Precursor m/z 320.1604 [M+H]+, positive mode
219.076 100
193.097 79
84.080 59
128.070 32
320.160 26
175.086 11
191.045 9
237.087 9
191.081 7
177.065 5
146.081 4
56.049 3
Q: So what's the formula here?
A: C16H21N3O4
Q: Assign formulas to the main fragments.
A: 219.076 C11H11N2O3+, 193.097 C10H13N2O2+, 175.086 C10H11N2O+, 128.070 C6H10NO2+, 84.080 C5H10N+
Q: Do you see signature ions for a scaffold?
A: 84.080 = tetrahydropyridinium (piperidine type)
Q: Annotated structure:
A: COC(=O)c1cnc2c(c1)CCCN2C(=O)N1CCCC(O)C1
Q: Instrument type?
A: Orbitrap ID-X
Q: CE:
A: NCE 30%
